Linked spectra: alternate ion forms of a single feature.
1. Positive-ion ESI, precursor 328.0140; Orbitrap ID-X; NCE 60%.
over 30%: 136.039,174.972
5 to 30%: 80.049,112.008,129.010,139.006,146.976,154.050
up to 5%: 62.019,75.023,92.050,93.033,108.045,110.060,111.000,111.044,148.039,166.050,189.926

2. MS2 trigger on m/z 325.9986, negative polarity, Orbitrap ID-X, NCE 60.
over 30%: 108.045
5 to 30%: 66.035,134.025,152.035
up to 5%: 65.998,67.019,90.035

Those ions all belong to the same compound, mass 327.0067 from 328.0140 as [M+H]+; 327.0059 from 325.9986 as [M-H]-.
{"formula": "C14H11Cl2NO4", "fragments": "from the [M-H]- precursor, 152.035 C7H6NO3-, 134.025 C7H4NO2-, 108.045 C6H6NO-, 90.035 C6H4N-", "smiles": "O=C(O)c1ccc(NCc2cc(Cl)cc(Cl)c2O)cc1O"}
